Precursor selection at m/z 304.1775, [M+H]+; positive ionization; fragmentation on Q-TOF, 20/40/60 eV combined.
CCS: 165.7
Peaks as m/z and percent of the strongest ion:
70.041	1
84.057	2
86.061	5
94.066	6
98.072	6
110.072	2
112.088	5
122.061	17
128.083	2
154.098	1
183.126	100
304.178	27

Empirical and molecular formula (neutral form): C15H21N5O2
In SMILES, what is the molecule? CCn1cnnc1C1CN(Cc2nc(C)ccc2O)CCO1
Common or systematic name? 2-{[2-(4-ethyl-4H-1,2,4-triazol-3-yl)morpholin-4-yl]methyl}-6-methylpyridin-3-ol
